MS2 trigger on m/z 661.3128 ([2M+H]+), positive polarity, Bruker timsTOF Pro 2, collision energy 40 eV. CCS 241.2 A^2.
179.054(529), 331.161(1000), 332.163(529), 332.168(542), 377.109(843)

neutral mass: 330.1514
formula: C17H22N4OS
precursor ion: C34H45N8O2S2+
smiles: CC1CCc2c(C(=O)NC(C)c3nnc4n3CCC4)csc2C1
